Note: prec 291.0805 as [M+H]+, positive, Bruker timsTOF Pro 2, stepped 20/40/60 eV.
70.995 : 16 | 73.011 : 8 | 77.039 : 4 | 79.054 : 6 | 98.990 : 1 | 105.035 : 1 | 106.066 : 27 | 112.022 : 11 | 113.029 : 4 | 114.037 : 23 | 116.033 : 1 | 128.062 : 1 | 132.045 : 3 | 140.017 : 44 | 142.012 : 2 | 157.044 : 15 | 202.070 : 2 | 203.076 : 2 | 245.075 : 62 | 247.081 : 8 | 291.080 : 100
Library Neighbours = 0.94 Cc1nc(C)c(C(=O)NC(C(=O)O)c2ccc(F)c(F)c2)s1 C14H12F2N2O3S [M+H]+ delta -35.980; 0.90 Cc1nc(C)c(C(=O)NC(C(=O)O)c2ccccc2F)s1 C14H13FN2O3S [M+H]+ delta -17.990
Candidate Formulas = C14H14N2O3S (+2.4 ppm), C11H12F6O2 (-3.2 ppm), C6H13ClF2N6O3 (+9.1 ppm); 52 CHNOPSFCl formulas within 10 ppm
Formula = C14H14N2O3S
Precursor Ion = C14H15N2O3S+
Neutral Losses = CH2O2 (formic acid (or H2O + CO)) to 245.075
Diagnostic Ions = 77.039 = phenyl
Smiles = Cc1nc(C)c(C(=O)NC(C(=O)O)c2ccccc2)s1
